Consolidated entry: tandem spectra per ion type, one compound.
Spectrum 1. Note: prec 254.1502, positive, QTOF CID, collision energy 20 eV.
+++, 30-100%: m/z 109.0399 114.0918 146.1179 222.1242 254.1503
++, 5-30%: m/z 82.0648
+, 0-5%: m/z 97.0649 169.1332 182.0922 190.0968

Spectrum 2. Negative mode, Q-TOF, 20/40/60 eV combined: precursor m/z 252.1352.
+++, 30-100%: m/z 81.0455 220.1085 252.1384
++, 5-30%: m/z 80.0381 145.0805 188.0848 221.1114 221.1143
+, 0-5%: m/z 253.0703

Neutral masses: 253.1429 from 254.1502 as [M+H]+, 253.1425 from 252.1352 as [M-H]-.
FORMULA	C12H19N3O3
FRAGMENTS	from the [M+H]+ precursor, 222.1242 C11H16N3O2+; 146.1179 C7H16NO2+; 114.0918 C6H12NO+; 109.0399 C5H5N2O+; 82.0648 C5H8N+
SMILES	COCC1CC(OC)CN1C(=O)c1c[nH]c(C)n1
